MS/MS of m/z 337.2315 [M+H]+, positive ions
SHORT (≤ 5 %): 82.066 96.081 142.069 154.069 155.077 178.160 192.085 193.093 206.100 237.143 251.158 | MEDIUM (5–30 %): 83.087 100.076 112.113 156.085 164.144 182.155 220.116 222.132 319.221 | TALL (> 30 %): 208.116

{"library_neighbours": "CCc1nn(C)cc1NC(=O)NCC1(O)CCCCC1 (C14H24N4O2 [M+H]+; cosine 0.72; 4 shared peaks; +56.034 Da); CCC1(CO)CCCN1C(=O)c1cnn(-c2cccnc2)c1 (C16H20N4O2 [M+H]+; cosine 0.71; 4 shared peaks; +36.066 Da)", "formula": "C19H32N2OS", "fragments": "319.221 C19H31N2S+; 222.132 C13H20NS+; 208.116 C12H18NS+; 182.155 C11H20NO+; 164.144 C11H18N+; 156.085 C8H14NS+; 112.113 C7H14N+; 83.087 C6H11+", "rdbe": "5", "smiles": "CC(C)(C)c1csc(CC2(O)CCN(CC3CCCC3)CC2)n1", "instrument": "Bruker timsTOF Pro 2", "collision_energy": "40 eV", "ccs": "187.0"}
